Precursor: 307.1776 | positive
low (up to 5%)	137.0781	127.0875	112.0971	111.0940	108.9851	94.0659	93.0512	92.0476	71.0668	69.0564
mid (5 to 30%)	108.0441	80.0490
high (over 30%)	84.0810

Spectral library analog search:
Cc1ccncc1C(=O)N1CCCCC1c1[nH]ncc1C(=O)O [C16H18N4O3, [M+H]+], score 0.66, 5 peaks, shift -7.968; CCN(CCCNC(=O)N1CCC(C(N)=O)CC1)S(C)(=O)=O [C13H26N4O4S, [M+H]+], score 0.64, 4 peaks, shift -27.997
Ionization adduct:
[M+H]+
Molecular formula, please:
C15H22N4O3
Which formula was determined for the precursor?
C15H23N4O3+
Substructure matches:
lactam, urea, pyridine
Best-matching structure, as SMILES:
CCOc1ncccc1CNC(=O)NC1CCCCNC1=O
Name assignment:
3-[(2-ethoxypyridin-3-yl)methyl]-1-(2-oxoazepan-3-yl)urea
Instrument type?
Bruker timsTOF Pro 2
CE:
60 eV
CCS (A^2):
169.7
